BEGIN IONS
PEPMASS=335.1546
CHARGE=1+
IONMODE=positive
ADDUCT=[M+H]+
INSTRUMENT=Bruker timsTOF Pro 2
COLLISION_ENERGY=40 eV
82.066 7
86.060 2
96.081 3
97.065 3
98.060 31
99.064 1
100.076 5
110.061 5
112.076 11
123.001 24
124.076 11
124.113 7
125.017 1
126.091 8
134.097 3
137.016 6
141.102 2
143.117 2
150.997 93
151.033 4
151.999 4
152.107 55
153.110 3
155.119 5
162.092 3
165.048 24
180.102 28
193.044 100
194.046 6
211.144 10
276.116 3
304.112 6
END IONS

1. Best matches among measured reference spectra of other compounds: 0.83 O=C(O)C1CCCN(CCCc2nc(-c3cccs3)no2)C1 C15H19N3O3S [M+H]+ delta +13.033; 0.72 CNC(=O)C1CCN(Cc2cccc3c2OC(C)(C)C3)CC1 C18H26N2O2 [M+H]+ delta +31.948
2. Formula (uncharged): C16H22N4O2S
3. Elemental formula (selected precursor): C16H23N4O2S+
4. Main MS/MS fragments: 193.044 C9H9N2OS+; 165.048 C8H9N2S+; 152.107 C9H14NO+; 150.997 C6H3N2OS+; 124.076 C7H10NO+; 123.001 C5H3N2S+; 112.076 C6H10NO+; 98.060 C5H8NO+
5. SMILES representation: C1CN(CCCc2nc(-c3cccs3)no2)CCC1C(=O)NC
6. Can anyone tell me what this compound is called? N-methyl-1-{3-[3-(thiophen-2-yl)-1,2,4-oxadiazol-5-yl]propyl}piperidine-4-carboxamide
